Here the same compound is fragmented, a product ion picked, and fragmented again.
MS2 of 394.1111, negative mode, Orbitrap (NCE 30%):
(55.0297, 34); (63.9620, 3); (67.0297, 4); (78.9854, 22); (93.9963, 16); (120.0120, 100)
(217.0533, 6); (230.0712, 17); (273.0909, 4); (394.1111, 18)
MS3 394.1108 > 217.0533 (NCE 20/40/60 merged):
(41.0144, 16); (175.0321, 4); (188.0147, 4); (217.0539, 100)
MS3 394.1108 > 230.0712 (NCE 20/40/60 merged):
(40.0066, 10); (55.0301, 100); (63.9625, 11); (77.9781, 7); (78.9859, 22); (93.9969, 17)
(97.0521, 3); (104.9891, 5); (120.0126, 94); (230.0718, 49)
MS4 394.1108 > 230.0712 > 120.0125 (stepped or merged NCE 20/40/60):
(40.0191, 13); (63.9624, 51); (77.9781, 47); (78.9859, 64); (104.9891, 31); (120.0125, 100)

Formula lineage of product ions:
C17H21ClN5O2S- -(C10H9Cl)-> C7H12N5O2S- -(C4H6N4)-> C3H6NO2S-
What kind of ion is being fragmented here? [M-H]-
Composition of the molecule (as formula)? C17H22ClN5O2S
Give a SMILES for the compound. S(C)(=O)(=O)NC(C)c1nnc(N2CC=C(c3cccc(Cl)c3)CC2)n1C
